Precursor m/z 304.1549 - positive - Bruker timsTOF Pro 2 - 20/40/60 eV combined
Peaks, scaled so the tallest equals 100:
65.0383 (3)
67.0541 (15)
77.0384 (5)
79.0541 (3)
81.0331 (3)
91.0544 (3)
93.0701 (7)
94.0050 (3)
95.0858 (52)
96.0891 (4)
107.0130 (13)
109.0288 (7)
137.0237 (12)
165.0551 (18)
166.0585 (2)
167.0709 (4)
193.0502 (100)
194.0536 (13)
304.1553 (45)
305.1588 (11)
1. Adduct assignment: [M+H]+
2. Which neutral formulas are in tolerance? C17H21NO4 (+1.9 ppm), C15H26FNS2 (-4.8 ppm), C11H23F2NO6 (-5.7 ppm), C18H22FNS (+6.3 ppm); 23 CHNOPSFCl formulas within 10 ppm
3. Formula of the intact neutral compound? C17H21NO4
4. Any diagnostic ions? 77.0384 = phenyl
5. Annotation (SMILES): COc1cc(C(=O)NC(C2CC2)C2CC2)cc2c1OCCO2
